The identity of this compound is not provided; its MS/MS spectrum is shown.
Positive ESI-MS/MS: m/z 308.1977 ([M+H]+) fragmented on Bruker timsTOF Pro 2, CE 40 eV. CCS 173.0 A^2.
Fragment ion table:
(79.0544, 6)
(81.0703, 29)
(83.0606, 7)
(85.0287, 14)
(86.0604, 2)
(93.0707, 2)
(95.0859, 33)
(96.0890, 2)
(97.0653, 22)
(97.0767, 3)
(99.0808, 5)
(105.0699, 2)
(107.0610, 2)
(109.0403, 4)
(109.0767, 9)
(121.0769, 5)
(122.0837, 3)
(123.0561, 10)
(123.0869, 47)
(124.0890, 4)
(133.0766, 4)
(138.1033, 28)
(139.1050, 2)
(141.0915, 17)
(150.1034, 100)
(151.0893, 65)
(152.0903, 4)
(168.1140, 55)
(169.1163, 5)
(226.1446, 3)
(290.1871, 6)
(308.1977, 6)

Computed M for [M+H]+: 308.1977 - 1.0073 = 307.1904
Q: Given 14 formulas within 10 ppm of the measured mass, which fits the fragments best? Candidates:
C9H25N9OS +0.5 ppm, 65%
C16H25N3O3 +2.7 ppm, 74%
C10H26N7O2P +6.1 ppm, 72%
C9H22FN9O2 +7.7 ppm, 74%
Result: C16H25N3O3 (+2.7 ppm, RDBE 6). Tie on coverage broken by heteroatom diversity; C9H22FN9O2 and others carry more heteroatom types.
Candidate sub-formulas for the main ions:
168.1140 C8H14N3O+, loss of C8H12O2
151.0893 C8H11N2O+, loss of C8H15NO2
150.1034 C8H12N3+, loss of C8H14O3
138.1033 C7H12N3+, loss of C9H14O3
97.0653 C6H9O+, loss of C10H17N3O2
95.0859 C7H11+, loss of C9H15N3O3
81.0703 C6H9+, loss of C10H17N3O3
Structure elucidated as Cn1ccnc1C1OCCC1NC(=O)CCC1CCCCO1; its formula is C16H25N3O3.
